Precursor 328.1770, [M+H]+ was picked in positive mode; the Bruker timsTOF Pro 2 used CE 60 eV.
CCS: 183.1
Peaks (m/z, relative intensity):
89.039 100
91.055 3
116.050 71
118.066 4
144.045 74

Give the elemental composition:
C17H21N5O2
Structural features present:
amide; tertiary amine; benzene ring; indole
Output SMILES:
CN(C)Cc1nc(C(C)(C)NC(=O)c2cc3ccccc3[nH]2)no1
